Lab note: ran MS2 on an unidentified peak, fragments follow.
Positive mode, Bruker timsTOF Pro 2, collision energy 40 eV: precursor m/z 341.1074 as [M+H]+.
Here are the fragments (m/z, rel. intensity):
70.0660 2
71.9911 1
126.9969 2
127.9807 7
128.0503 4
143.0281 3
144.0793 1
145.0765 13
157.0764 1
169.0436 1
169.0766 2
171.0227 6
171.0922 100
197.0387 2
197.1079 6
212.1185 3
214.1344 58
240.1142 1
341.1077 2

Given [M+H]+, one obtains M = 341.1074 - 1.0073 = 340.1001 Da.
Mass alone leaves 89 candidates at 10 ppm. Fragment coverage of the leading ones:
C14H17FN4O3S -1.2 ppm, 100%
C17H16N4O2S +2.1 ppm, 99%
C7H20ClF2N6O3P +3.0 ppm, 96%
Candidate C17H16N4O2S preferred (+2.1 ppm, RDBE 12); candidates such as C14H17FN4O3S achieve the same coverage only with more heteroatom kinds.
Main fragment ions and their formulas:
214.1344 C13H16N3+, loss of C4HNO2S
197.1079 C13H13N2+, loss of C4H4N2O2S
171.0922 C11H11N2+, loss of C6H6N2O2S
145.0765 C9H9N2+, loss of C8H8N2O2S
128.0503 C9H6N+, loss of C8H11N3O2S
127.9807 C4H2NO2S+, loss of C13H15N3
The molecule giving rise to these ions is N1(C(=O)c2csc(=O)[nH]2)CCN(c2ccc3ccccc3n2)CC1 (C17H16N4O2S).
